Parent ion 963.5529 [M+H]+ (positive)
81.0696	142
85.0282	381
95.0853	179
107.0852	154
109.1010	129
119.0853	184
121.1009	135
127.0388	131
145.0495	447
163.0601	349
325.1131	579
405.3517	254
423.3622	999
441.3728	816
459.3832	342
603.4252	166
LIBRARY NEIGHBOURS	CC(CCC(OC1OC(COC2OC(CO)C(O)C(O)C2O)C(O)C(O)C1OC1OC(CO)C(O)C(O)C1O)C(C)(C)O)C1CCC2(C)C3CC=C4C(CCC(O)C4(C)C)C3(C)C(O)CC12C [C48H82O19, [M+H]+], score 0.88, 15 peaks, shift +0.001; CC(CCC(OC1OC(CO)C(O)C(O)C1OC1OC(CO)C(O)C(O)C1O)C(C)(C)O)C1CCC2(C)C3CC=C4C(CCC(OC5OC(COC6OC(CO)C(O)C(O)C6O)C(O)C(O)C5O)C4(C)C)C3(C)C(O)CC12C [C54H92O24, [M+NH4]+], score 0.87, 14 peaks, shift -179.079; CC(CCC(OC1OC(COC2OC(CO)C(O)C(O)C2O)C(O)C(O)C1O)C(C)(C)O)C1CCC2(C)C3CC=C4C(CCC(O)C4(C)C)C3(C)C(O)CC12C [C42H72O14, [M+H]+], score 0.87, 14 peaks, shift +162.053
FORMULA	C48H82O19
FRAGMENTS	603.4252 C36H59O7+, 325.1131 C12H21O10+, 163.0601 C6H11O5+, 145.0495 C6H9O4+, 127.0388 C6H7O3+, 85.0282 C4H5O2+
RDBE	8
NP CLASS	Terpenoids / Triterpenoids / Cucurbitane triterpenoids
SMILES	CC(CCC(OC1OC(COC2OC(CO)C(O)C(O)C2O)C(O)C(O)C1O)C(C)(C)O)C1CCC2(C)C3CC=C4C(CCC(OC5OC(CO)C(O)C(O)C5O)C4(C)C)C3(C)C(O)CC12C
NAME	Mogroside III
REPORTED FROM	Siraitia grosvenorii
INSTRUMENT	Orbitrap ID-X, MSn scans merged into one pseudo-MS2
COLLISION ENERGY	NCE 15/20/40/60 merged
